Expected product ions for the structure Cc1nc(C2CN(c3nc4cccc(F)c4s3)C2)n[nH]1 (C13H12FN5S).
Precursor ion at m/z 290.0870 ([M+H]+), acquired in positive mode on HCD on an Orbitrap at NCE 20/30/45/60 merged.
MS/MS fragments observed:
54.0338 (6) C3H4N+
81.0446 (5) C4H5N2+
110.0712 (43) C5H8N3+
122.0712 (20) C6H8N3+
127.0012 (7)
154.0120 (47) C7H5FNS+
181.0230 (69) C8H6FN2S+
290.0874 (100) C13H13FN5S+
